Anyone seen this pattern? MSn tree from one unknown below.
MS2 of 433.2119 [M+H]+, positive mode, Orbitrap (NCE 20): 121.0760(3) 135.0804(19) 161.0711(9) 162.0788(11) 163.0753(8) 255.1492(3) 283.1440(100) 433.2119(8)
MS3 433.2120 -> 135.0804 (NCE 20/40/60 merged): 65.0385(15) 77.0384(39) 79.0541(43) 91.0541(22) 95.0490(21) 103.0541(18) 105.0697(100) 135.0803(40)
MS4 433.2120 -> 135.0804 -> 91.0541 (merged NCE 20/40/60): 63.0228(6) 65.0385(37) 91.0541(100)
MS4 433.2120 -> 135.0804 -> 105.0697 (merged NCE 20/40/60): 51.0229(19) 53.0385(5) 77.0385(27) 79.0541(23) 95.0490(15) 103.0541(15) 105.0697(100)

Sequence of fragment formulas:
C26H29N2O4+ -(C17H18N2O3)-> C9H11O+ -(C2H4O)-> C7H7+
C26H29N2O4+ -(C17H18N2O3)-> C9H11O+ -(CH2O)-> C8H9+
{"formula": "C26H28N2O4", "name": "2-(2,6-dimethylphenoxy)-N-(3-{[(2,6-dimethylphenoxy)acetyl]amino}phenyl)acetamide", "smiles": "Cc1cccc(C)c1OCC(=O)Nc1cccc(NC(=O)COc2c(C)cccc2C)c1"}
